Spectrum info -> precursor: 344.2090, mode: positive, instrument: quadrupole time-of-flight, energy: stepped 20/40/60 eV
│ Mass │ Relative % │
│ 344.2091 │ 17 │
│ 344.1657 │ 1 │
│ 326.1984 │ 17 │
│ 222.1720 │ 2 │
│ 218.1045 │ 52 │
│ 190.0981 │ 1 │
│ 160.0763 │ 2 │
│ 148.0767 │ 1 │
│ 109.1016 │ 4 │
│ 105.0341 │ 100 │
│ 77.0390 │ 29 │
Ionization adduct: [M+H]+. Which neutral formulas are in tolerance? C10H27ClFN9O (+1.8 ppm), C18H25N5O2 (+2.6 ppm), C11H30FN7S2 (+8.5 ppm); 28 CHNOPSFCl formulas within 10 ppm. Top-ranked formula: C18H25N5O2. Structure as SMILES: CC1CCC(O)(Cn2nnc(CN(C)C(=O)c3ccccc3)n2)CC1. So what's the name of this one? N-({2-[(1-hydroxy-4-methylcyclohexyl)methyl]-2H-1,2,3,4-tetrazol-5-yl}methyl)-N-methylbenzamide.
